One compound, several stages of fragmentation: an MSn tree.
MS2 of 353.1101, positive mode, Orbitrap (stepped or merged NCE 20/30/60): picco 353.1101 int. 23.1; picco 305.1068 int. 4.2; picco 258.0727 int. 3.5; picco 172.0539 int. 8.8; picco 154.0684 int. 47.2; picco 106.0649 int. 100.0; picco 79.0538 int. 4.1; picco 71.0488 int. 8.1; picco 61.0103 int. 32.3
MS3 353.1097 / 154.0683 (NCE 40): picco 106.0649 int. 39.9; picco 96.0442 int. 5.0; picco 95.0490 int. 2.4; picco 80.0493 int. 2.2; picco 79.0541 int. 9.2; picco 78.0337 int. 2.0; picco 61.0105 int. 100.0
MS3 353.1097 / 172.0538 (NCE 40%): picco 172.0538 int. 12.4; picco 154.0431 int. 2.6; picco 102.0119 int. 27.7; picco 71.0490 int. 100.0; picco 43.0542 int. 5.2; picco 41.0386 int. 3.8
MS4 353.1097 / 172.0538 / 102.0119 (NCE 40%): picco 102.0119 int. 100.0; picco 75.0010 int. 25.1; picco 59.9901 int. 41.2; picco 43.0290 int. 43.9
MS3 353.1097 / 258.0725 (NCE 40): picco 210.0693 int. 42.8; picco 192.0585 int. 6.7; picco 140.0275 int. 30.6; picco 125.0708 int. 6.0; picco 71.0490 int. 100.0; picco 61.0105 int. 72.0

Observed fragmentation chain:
C15H21N4O2S2+, minus C7H9N3O2S gives C8H12NS+
C15H21N4O2S2+, minus C9H11NOS gives C6H10N3OS+, minus C4H6O gives C2H4N3S+
C15H21N4O2S2+, minus C5H5NO gives C10H16N3OS2+
Which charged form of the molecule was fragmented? [M+H]+
Predicted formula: C15H20N4O2S2
Which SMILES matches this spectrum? C(=O)(Nc1nnc(C2CCCO2)s1)C(CCSC)n1cccc1
